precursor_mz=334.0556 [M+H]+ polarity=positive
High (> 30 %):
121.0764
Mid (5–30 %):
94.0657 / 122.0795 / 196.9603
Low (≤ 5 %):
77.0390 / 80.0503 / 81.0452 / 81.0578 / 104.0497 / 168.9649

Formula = C15H16BrN3O
Precursor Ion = C15H17BrN3O+
Smiles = Cc1cc(Br)cc(C(=O)NC2CCc3cn[nH]c3C2)c1
Name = 3-bromo-5-methyl-N-(4,5,6,7-tetrahydro-1H-indazol-6-yl)benzamide
Instrument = Bruker timsTOF Pro 2
Collision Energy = 40 eV
Ccs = 180.1
